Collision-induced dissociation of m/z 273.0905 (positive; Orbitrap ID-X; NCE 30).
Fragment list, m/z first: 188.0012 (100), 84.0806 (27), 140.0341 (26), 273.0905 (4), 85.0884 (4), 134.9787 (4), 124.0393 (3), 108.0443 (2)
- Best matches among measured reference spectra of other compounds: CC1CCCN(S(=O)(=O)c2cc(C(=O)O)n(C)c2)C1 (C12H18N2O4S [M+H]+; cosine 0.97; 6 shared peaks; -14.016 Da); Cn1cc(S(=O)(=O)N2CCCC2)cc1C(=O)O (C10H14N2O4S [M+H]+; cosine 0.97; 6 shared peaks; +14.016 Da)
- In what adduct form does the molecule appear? [M+H]+
- Candidate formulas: C11H16N2O4S (+0.5 ppm), C11H22ClFS2 (-1.2 ppm), C11H13F5O2 (-1.3 ppm), C9H18FO6P (+2.6 ppm), C11H14ClFN4O (-2.9 ppm); 18 CHNOPSFCl formulas within 5 ppm
- Formula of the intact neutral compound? C11H16N2O4S
- Key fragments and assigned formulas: 188.0012 C6H6NO4S+; 85.0884 C5H11N+; 84.0806 C5H10N+
- List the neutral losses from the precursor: C5H11N (piperidine) to 188.0012
- Hallmark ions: 84.0806 = tetrahydropyridinium (piperidine type)
- Report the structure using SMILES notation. Cn1cc(S(=O)(=O)N2CCCCC2)cc1C(=O)O
